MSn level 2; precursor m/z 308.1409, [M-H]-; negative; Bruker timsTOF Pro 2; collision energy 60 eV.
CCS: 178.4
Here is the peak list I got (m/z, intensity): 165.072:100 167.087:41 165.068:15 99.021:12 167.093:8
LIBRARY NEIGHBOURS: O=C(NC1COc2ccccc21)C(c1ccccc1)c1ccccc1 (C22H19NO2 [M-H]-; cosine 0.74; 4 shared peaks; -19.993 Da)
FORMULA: C18H19N3O2
FRAGMENTS: 167.087 C13H11-, 165.072 C13H9-, 99.021 C3H3N2O2-
RDBE: 11
SMILES: c1ccc(C(CNC(=O)C2CNC(=O)N2)c2ccccc2)cc1
